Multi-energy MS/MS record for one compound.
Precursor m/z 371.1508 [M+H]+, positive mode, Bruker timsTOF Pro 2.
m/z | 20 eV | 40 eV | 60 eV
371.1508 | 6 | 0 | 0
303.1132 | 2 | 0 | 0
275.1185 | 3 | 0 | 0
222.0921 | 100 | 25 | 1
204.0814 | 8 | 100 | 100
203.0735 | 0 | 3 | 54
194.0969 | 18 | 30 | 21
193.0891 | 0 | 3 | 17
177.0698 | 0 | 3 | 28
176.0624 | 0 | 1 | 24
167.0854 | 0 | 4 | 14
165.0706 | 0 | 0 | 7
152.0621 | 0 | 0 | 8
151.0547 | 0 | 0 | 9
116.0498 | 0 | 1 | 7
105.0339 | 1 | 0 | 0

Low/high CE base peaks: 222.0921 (C15H12NO+) / 204.0814 (C15H10N+).
- Write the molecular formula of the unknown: C22H18N4O2
- Any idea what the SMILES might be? O=C(c1cc(Cn2cccn2)on1)N1CC(c2ccccc2)c2ccccc21
